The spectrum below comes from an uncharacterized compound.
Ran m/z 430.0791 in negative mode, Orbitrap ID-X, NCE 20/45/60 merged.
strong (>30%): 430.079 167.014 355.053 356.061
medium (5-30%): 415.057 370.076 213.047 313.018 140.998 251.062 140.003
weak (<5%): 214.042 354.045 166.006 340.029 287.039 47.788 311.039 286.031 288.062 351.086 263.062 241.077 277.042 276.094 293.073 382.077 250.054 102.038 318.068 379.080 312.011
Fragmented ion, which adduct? [M-H]-. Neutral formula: C21H19ClFN3O2S. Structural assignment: COc1ccc(Nc2c(C(=O)N3CCSCC3)cnc3ccc(F)cc23)cc1Cl.
